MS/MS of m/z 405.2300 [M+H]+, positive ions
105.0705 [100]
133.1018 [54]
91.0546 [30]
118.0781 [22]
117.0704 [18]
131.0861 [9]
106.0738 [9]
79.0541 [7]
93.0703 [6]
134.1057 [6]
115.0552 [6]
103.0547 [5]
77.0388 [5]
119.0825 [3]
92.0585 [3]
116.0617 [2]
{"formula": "C24H28N4O2", "fragments": "133.1018 C10H13+, 118.0781 C9H10+, 117.0704 C9H9+, 105.0705 C8H9+, 91.0546 C7H7+", "groups": "amide; benzene ring; pyrazole", "smiles": "CC(C)c1ccc(Cn2nccc2NC(=O)C(=O)NC(C)(C)c2ccccc2)cc1", "instrument": "Bruker timsTOF Pro 2", "collision_energy": "60 eV", "ccs": "214.3"}
